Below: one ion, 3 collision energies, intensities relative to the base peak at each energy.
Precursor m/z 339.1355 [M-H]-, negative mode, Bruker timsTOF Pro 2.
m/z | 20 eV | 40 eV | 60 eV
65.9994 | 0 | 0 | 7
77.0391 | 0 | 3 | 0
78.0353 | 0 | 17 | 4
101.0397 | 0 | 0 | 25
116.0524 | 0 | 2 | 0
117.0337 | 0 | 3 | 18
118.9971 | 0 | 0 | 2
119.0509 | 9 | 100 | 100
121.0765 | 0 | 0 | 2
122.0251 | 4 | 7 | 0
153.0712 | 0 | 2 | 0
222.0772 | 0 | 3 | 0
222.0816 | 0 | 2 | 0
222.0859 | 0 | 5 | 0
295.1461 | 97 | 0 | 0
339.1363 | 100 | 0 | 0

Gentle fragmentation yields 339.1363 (C19H19N2O4-) as the main ion, while stronger fragmentation makes 119.0509 (C8H7O-) the main ion.
Key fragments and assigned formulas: 295.1461 C18H19N2O2-; 119.0509 C8H7O-; 117.0337 C8H5O-; 101.0397 C8H5-; 78.0353 C5H4N-
State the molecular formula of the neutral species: C19H20N2O4
Connectivity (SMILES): CC1(C)COC(c2ccccc2)CN1C(=O)c1ccc(C(=O)O)nc1
